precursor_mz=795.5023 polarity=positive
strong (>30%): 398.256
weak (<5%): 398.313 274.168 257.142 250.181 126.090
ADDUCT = [2M+H]+
FORMULA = C22H31N5O2
GROUPS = amide; pyridine; pyrazole
SMILES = Cc1n[nH]c2ncc(NC(=O)C3CCC(NC(=O)CC4CCCCC4)CC3)cc12
INSTRUMENT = Bruker timsTOF Pro 2
COLLISION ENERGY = 40 eV
CCS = 284.6
